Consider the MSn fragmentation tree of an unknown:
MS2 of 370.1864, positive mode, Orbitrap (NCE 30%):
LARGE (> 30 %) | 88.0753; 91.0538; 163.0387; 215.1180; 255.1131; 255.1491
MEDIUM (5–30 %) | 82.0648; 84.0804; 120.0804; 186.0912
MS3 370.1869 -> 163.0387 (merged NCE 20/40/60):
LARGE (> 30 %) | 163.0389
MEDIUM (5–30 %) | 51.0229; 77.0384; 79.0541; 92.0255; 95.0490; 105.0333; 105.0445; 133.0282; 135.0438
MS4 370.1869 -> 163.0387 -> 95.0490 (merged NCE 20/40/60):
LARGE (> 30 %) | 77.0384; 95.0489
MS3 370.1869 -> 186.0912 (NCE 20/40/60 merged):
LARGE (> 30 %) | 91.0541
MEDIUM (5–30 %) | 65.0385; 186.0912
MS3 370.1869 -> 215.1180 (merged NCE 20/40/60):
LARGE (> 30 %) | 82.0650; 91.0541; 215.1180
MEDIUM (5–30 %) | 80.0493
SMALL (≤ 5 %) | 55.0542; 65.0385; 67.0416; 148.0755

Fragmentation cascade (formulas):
C19H24N5O3+ -(C7H12N4O2)-> C12H12NO+
adduct: [M+H]+
formula: C19H23N5O3
smiles: O=C1CC(Cn2cc(C(=O)N3CCOCC3)nn2)CN1Cc1ccccc1
